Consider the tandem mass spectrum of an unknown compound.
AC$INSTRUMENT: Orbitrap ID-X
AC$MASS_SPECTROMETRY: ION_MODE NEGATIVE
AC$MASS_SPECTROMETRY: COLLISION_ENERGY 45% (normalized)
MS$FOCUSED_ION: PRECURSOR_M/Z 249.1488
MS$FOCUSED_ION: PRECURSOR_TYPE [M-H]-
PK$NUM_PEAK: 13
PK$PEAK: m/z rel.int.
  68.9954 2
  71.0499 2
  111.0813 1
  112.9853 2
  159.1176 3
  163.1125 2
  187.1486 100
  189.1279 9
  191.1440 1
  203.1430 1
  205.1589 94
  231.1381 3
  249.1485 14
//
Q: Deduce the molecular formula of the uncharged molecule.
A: C15H22O3
Q: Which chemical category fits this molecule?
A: Sesquiterpenoids
Q: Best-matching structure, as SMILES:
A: CC1CCC2C(C(=O)O)=CC3(O)CC(C)(C)CC123
